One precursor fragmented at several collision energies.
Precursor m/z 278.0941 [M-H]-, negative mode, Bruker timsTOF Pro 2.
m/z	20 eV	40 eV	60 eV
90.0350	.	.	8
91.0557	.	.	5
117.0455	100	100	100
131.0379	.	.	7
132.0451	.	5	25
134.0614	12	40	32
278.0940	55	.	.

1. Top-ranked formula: C16H13N3O2
2. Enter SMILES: O=C(Nc1cccc2c1CCO2)c1cnn2ccccc12
